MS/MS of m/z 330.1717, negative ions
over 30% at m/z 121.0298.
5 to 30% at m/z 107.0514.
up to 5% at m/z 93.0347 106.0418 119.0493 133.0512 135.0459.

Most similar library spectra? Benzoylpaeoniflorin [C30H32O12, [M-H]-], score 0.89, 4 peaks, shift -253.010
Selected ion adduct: [M-H]-
MolecularFormula: C19H25NO4
Give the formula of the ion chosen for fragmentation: C19H24NO4-
Determine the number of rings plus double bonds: 8
Identify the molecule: 3-[4-(4-cyclopropyloxane-4-carbonyl)morpholin-2-yl]phenol
Q: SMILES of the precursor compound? O=C(N1CCOC(c2cccc(O)c2)C1)C1(C2CC2)CCOCC1
MS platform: Bruker timsTOF Pro 2
CE: 60 eV
CCS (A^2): 186.7
